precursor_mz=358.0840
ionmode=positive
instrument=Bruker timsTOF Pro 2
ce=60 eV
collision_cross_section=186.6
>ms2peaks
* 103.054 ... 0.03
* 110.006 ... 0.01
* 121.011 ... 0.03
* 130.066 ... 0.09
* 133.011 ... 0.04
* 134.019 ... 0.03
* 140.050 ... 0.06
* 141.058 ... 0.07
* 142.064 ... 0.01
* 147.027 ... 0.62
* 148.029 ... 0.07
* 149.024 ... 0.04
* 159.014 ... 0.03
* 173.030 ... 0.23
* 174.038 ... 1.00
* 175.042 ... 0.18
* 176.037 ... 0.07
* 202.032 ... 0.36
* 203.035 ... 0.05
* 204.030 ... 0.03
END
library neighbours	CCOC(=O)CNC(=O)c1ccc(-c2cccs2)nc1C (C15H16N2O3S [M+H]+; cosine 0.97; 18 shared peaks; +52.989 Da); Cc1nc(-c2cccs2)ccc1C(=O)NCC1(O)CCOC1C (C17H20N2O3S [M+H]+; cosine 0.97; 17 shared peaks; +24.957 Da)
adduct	[M+H]+
candidate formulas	C15H14F3N3O2S (+2.4 ppm), C20H11F4NO (-2.7 ppm), C18H13F2N3OS (+5.6 ppm), C15H12ClN7O2 (+7.3 ppm); 120 CHNOPSFCl formulas within 10 ppm
formula	C15H14F3N3O2S
fragments	202.032 C11H8NOS+, 174.038 C10H8NS+, 173.030 C10H7NS+
smiles	Cc1nc(-c2cccs2)ccc1C(=O)NCC(=O)NCC(F)(F)F
